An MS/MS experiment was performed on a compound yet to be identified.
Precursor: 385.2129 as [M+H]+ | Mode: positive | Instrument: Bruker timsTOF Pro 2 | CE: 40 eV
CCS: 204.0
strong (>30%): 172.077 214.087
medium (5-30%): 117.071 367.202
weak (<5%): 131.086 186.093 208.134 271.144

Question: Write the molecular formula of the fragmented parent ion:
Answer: C22H29N2O4+
Question: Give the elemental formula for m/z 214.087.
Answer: C13H12NO2+
Question: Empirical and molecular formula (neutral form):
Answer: C22H28N2O4
Question: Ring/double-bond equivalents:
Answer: 10
Question: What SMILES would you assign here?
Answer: Cc1ccc(-c2cnc(CCC(=O)N3CC(C)OC4(CCOCC4)C3)o2)cc1
